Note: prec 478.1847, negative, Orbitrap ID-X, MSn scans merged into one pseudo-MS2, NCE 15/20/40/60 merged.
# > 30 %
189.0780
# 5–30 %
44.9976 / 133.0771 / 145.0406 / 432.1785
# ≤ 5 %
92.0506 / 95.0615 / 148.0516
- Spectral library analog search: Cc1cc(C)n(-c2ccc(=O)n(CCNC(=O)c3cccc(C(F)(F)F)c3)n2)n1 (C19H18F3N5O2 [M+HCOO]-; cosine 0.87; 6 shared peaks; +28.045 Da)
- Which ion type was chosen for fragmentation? [M+HCOO]-
- Monoisotopic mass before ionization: 433.1862
- What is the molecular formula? C22H23N7O3
- List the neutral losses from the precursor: CH2O2 (formic acid from the adduct) to 432.1785
- Structure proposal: C(Cn1cnc2ccccc2c1=O)C(=O)NCCn1nc(-n2nc(C)cc2C)ccc1=O
